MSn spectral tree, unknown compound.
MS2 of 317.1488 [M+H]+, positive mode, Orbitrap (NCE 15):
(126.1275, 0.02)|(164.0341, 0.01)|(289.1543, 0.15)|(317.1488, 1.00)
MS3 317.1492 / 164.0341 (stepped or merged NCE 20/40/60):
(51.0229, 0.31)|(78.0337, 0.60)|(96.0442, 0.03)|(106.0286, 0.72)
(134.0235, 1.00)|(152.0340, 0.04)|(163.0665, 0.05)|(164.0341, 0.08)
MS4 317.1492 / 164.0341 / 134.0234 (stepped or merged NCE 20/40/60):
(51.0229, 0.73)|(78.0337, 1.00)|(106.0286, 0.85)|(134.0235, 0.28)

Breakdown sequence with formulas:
C17H21N2O4+, minus C9H15NO gives C8H6NO3+, minus CH2O gives C7H4NO2+
FORMULA	C17H20N2O4
SMILES	CC1CCN(C2CC(=O)N(c3ccc4c(c3)OCO4)C2=O)CC1
